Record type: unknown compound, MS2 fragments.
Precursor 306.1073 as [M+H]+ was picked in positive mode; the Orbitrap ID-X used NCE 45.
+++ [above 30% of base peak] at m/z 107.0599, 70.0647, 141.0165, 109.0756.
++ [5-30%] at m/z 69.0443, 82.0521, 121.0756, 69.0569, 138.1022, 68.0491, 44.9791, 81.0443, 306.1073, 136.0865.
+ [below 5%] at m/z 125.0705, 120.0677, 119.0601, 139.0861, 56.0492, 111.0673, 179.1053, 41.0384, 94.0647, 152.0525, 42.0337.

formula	C15H16FN3OS
smiles	O=C(CSc1ccc(F)cc1)N1CC(Cn2ccnc2)C1
